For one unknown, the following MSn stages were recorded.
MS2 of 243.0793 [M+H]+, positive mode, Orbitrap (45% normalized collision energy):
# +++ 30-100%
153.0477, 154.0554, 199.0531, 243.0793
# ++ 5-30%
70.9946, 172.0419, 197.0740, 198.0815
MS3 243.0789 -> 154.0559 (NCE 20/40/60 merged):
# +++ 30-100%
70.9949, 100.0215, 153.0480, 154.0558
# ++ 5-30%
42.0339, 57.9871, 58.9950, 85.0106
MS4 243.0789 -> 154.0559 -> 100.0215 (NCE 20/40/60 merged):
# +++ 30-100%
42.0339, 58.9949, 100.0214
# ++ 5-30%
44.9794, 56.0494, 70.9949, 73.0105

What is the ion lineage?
C10H15N2O3S+ -(C3H5O3)-> C7H10N2S+ -(C3H4N)-> C4H6NS+
1. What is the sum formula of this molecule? C10H14N2O3S
2. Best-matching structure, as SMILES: Cc1nc(N2CCOCC2)sc1CC(=O)O
